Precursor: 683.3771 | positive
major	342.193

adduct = [2M+H]+
formula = C18H23N5O2
fragments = 342.193 C18H24N5O2+
instrument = Bruker timsTOF Pro 2
collision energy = 20 eV
ccs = 276.1
